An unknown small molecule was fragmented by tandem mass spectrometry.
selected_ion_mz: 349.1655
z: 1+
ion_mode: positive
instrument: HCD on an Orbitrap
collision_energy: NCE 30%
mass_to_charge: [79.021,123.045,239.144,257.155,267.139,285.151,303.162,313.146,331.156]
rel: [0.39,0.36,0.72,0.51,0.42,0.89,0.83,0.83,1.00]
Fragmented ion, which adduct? [M+H]+
Best-fit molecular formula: C19H24O6
NPClassifier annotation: Terpenoids / Triterpenoids
Name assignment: Eurycomalactone
Candidate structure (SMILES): C1=C(C)C2CC(=O)C3(C)C4C(=O)OC(C4C)C(O)C3C2(C)C(O)C1=O
Which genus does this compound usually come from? Eurycoma
